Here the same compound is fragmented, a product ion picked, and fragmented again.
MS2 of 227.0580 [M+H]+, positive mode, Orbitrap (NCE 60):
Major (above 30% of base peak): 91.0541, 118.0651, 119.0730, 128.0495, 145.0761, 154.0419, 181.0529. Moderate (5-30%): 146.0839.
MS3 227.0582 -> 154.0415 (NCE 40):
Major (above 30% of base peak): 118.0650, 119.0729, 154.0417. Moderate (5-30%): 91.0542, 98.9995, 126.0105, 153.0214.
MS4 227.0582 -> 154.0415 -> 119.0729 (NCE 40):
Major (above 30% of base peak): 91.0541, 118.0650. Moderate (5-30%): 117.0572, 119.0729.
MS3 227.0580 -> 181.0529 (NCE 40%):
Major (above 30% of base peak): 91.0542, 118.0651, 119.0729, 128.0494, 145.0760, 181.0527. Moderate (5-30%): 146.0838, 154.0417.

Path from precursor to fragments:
C10H12ClN2O2+ -(CH2O2)-> C9H10ClN2+
What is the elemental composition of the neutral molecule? C10H11ClN2O2. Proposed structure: O=C(O)c1ccc(Cl)c(N2CCCC2)n1.
